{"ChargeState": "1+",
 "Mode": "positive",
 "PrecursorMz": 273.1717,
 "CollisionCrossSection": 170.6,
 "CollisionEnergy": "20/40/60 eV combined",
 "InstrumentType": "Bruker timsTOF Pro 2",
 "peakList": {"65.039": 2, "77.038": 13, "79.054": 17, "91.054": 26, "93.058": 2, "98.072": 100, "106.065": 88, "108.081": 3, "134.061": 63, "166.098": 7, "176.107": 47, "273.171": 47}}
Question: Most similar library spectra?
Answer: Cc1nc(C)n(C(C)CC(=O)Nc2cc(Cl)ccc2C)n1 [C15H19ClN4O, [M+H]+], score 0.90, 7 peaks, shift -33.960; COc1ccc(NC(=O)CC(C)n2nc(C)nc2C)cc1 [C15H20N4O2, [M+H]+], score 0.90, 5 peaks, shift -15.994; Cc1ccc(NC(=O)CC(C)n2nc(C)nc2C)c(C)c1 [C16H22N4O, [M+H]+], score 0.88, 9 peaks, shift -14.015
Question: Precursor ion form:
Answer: [M+H]+
Question: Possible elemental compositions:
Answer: C15H20N4O (+2.6 ppm), C14H24O5 (+7.5 ppm), C8H17FN10 (+8.3 ppm); 11 CHNOPSFCl formulas within 10 ppm
Question: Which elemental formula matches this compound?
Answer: C15H20N4O
Question: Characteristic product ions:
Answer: 77.038 = phenyl
Question: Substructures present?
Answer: amide, benzene ring
Question: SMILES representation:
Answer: Cc1ccc(NC(=O)CC(C)n2nc(C)nc2C)cc1
